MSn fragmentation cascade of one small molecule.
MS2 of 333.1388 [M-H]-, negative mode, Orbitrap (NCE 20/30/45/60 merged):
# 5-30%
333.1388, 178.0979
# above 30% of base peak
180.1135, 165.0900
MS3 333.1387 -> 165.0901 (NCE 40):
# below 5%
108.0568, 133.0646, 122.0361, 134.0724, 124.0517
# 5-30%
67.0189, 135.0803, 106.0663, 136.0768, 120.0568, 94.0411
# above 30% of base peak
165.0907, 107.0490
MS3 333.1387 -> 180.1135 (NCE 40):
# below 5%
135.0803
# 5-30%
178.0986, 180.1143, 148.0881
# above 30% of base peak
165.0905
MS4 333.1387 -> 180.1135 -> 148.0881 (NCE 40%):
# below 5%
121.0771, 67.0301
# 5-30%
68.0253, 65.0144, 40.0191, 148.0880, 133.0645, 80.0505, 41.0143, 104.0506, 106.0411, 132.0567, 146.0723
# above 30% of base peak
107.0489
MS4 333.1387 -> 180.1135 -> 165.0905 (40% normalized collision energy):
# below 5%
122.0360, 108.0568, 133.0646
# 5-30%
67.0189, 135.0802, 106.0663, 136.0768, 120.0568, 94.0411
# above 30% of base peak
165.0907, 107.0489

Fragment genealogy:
C16H21N4O2S- -(C8H10NOS)-> C8H11N3O-
C16H21N4O2S- -(C7H7NOS)-> C9H14N3O- -(CH4O)-> C8H10N3-
C16H21N4O2S- -(C7H7NOS)-> C9H14N3O- -(CH3)-> C8H11N3O-
- Which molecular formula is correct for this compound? C16H22N4O2S
- SMILES: CC(NC(=O)Nc1cc(C2CCCOC2)nn1C)c1cccs1
